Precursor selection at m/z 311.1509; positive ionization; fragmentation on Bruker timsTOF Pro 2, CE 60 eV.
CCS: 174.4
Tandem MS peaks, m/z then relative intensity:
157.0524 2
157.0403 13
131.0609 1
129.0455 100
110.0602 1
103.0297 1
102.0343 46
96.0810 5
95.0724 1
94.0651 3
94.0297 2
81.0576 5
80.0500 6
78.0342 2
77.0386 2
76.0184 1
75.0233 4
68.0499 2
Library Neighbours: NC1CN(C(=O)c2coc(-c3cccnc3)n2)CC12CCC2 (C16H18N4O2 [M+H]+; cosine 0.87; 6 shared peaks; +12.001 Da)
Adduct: [M+H]+
Neutral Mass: 310.1430
Candidate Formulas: C17H18N4O2 (+2.1 ppm), C13H23FO7 (+2.7 ppm), C12H24FN2O4P (-6.9 ppm); 33 CHNOPSFCl formulas within 10 ppm
Formula: C17H18N4O2
Smiles: Cc1noc(C)c1C(C)CNC(=O)c1ccc2nccnc2c1
